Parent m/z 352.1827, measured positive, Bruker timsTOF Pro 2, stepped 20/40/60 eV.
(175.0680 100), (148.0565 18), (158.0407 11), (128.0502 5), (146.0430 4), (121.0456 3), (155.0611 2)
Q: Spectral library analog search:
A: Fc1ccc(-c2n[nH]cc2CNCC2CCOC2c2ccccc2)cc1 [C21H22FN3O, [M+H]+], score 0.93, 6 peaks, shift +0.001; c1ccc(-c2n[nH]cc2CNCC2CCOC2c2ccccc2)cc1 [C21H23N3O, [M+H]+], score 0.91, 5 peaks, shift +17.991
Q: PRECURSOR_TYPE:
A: [M+H]+
Q: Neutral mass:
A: 351.1747
Q: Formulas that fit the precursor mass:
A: C21H22FN3O (+2.1 ppm), C15H24F3N3O3 (-4.4 ppm), C17H28ClF2NO2 (-6.4 ppm), C11H26N7O4P (-8.4 ppm); 41 CHNOPSFCl formulas within 10 ppm
Q: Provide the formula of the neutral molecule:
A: C21H22FN3O
Q: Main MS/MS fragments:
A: 175.0680 C10H8FN2+; 158.0407 C10H5FN+
Q: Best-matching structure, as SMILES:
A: c1(-c2ccccc2F)n[nH]cc1CNCC1CCOC1c1ccccc1
